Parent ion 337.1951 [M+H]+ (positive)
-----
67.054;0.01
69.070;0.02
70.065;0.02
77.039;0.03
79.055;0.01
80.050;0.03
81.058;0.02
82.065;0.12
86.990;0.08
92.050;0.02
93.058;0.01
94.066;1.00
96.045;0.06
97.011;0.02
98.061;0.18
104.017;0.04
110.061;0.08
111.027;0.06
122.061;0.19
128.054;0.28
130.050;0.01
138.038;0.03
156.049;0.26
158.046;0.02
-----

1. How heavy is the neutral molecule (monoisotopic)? 336.1871
2. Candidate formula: C18H28N2O2S
3. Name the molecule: N,N-dicyclopentyl-7a-methyl-5-oxo-hexahydropyrrolo[2,1-b][1,3]thiazole-3-carboxamide
4. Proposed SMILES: CC12CCC(=O)N1C(C(=O)N(C1CCCC1)C1CCCC1)CS2
5. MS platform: Bruker timsTOF Pro 2
6. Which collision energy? 60 eV
7. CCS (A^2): 179.9
